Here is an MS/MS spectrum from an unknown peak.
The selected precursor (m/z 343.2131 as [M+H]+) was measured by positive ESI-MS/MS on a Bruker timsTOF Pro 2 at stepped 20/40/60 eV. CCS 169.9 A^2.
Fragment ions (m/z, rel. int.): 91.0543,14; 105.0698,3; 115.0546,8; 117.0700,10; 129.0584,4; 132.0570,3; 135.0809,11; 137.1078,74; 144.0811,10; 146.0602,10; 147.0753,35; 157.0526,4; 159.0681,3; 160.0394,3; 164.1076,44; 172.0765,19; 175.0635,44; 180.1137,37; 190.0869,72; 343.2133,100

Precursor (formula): C19H27N4O2+
Peak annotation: 190.0869 C11H12NO2+, 164.1076 C10H14NO+, 137.1078 C8H13N2+
Informative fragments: 91.0543 = benzyl/tropylium
Elemental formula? C19H26N4O2
Index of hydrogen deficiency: 9
Please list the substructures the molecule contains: methoxy, urea, benzene ring, pyrazole
Best-matching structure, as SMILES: COc1cccc2c1CCN(C(=O)NCCc1c(C)nn(C)c1C)C2
Annotated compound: 5-methoxy-N-[2-(1,3,5-trimethyl-1H-pyrazol-4-yl)ethyl]-1,2,3,4-tetrahydroisoquinoline-2-carboxamide
